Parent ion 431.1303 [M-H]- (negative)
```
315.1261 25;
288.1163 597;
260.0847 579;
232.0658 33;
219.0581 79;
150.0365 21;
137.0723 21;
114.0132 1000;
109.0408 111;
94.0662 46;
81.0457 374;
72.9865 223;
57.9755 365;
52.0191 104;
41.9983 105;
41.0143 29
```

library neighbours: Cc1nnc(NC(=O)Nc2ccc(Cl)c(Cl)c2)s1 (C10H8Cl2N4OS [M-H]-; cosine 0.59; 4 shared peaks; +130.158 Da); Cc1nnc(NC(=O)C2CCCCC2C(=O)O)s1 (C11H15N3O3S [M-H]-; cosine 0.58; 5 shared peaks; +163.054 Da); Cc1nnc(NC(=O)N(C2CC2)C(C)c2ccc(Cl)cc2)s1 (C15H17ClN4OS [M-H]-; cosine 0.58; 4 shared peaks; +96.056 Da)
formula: C19H21FN6O3S
fragments: 288.1163 C15H15FN3O2-, 260.0847 C13H11FN3O2-, 114.0132 C3H4N3S-
diagnostic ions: 41.9983 = cyanate
smiles: C1(=O)N(Cc2ccc(F)cc2)C(=O)NC12CCN(CC(=O)Nc1nnc(C)s1)CC2
instrument: Orbitrap ID-X
collision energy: NCE 60%
